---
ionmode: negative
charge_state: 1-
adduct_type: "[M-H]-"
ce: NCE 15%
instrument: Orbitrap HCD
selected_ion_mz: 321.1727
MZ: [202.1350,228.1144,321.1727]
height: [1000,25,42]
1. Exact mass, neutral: 322.1794
2. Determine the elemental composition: C19H22N4O
3. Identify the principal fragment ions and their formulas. 202.1350 C12H16N3-
4. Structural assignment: CCC(C)C(NC(=O)Nc1ccccc1)c1nc2ccccc2[nH]1
